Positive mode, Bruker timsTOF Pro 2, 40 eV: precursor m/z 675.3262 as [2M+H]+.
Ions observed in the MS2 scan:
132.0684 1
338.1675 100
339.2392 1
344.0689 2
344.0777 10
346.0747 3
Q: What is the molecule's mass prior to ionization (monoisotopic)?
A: 337.1590
Q: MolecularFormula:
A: C20H20FN3O
